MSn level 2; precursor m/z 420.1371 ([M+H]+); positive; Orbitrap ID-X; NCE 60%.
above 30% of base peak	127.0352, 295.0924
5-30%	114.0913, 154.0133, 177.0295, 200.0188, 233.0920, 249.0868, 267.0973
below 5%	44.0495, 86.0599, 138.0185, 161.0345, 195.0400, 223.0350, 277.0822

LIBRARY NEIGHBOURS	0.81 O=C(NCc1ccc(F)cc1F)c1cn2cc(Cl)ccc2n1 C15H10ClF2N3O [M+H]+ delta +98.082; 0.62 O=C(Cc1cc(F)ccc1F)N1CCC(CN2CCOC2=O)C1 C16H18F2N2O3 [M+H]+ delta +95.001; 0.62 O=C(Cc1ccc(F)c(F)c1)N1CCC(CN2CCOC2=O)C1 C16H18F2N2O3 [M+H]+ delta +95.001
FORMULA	C20H19F2N3O5
PRECURSOR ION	C20H20F2N3O5+
FRAGMENTS	249.0868 C12H13N2O4+; 233.0920 C12H13N2O3+; 223.0350 C9H7N2O5+; 195.0400 C8H7N2O4+; 177.0295 C8H5N2O3+; 127.0352 C7H5F2+; 114.0913 C6H12NO+; 44.0495 C2H6N+
RDBE	12
CLASS	Pyridines and derivatives / Pyridinecarboxylic acids and derivatives
SMILES	c1(C(=O)NCc2ccc(F)cc2F)cn2c(c(O)c1=O)C(=O)N1C(C)CCOC1C2
NAME	Dolutegravir
